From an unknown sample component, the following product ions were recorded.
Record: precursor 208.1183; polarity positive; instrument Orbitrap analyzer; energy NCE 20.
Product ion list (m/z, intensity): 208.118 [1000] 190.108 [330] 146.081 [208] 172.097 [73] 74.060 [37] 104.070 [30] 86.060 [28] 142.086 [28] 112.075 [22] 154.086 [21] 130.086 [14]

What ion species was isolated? [M+H]+. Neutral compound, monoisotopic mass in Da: 207.1107. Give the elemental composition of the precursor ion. C8H18NO5+. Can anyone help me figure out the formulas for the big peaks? 190.108 C8H16NO4+; 172.097 C8H14NO3+; 146.081 C6H12NO3+; 74.060 C3H8NO+. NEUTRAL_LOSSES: H2O (water) to 190.108, H4O2 (two waters) to 172.097. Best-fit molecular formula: C8H17NO5. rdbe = 1. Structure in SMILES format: OCCN1CC(O)C(O)C(O)C1CO. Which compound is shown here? Miglitol.
